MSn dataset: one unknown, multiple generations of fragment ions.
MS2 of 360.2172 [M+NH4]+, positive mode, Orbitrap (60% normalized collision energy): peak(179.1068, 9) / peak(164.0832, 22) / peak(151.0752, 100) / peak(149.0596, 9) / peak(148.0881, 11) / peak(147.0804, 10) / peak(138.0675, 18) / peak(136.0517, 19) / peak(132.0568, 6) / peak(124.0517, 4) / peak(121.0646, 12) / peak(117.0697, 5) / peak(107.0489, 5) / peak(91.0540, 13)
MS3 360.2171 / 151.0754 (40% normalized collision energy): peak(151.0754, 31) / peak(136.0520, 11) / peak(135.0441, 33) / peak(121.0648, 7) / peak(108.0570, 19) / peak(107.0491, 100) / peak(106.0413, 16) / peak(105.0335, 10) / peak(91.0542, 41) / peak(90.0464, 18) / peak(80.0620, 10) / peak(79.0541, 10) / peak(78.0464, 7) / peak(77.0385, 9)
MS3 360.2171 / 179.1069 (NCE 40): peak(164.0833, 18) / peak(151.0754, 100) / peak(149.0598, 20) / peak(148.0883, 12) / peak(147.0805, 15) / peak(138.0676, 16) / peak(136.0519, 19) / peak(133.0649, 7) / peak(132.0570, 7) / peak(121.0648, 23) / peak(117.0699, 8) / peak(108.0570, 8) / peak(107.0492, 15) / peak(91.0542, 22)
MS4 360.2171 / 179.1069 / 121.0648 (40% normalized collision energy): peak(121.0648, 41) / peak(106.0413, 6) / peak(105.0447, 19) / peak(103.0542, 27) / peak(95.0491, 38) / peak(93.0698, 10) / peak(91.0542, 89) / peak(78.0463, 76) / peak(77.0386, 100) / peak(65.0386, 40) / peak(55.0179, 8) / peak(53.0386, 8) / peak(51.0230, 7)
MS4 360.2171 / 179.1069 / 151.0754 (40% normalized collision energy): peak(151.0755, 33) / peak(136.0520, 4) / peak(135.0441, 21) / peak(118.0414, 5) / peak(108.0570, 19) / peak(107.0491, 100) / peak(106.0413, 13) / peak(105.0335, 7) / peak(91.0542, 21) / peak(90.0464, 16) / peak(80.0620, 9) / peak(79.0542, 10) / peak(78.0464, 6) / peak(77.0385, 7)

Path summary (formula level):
C21H30NO4+, minus C12H19NO2 gives C9H11O2+
C21H30NO4+, minus C10H15NO2 gives C11H15O2+, minus C3H6O gives C8H9O+
C21H30NO4+, minus C10H15NO2 gives C11H15O2+, minus C2H4 gives C9H11O2+
formula: C21H26O4
class: Benzenoids > Benzene and substituted derivatives > Methoxybenzenes
smiles: c1(OC(C)Cc2ccc(OC)c(OC)c2)ccc(CC=C)cc1OC
